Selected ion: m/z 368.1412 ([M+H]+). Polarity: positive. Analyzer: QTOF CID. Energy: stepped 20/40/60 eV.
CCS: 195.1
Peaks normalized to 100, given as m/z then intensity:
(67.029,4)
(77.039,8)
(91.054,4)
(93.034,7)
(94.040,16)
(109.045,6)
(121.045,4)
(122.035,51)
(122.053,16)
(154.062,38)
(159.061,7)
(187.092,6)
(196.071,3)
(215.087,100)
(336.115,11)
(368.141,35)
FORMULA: C20H18FN3O3
SMILES: COC(=O)c1ccc(NC(C)c2ccc(Oc3ccccc3)c(F)c2)nn1
